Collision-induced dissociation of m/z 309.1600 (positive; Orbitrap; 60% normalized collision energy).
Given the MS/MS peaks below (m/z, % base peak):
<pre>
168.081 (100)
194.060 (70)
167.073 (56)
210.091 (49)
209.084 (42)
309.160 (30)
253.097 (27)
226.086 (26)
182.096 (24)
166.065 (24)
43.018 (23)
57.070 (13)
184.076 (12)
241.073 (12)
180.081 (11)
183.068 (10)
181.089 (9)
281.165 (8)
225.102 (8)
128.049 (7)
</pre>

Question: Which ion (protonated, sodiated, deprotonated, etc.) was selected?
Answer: [M+H]+
Question: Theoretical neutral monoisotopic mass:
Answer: 308.1525
Question: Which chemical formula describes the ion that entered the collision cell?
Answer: C19H21N2O2+
Question: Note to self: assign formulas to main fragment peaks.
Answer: 210.091 C14H12NO+, 209.084 C14H11NO+, 194.060 C13H8NO+, 168.081 C12H10N+, 167.073 C12H9N+
Question: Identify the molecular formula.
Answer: C19H20N2O2
Question: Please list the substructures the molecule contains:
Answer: amide; benzene ring; pyridine; furan
Question: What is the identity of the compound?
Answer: N-butyl-2-(5-methylfuran-2-yl)quinoline-4-carboxamide
Question: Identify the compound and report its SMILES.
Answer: CCCCNC(=O)c1cc(-c2ccc(C)o2)nc2ccccc12
